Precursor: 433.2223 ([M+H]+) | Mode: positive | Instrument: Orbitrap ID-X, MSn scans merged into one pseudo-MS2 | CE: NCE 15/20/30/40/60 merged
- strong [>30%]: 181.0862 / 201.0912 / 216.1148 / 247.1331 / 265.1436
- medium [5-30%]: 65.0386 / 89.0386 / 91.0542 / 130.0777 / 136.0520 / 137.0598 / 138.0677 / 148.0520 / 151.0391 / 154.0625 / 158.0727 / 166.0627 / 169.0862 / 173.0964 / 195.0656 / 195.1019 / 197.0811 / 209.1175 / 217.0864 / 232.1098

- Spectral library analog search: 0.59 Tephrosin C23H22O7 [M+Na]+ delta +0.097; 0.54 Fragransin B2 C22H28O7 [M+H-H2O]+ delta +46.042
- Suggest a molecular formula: C24H32O7
- Sum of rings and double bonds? 9
- Into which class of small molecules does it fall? Lignans, neolignans and related compounds > Furanoid lignans > Tetrahydrofuran lignans
- Biosynthetic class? Shikimates and Phenylpropanoids / Lignans / Furanoid lignans
- Structural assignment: COc1cc(C2OC(c3cc(OC)c(OC)c(OC)c3)C(C)C2C)cc(OC)c1OC
- Library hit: (2R,3R,4R,5R)-3,4-dimethyl-2,5-bis(3,4,5-trimethoxyphenyl)oxolane
- Reported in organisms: Virola surinamensis, Piper solmsianum, Beilschmiedia tsangii, Licaria aurea
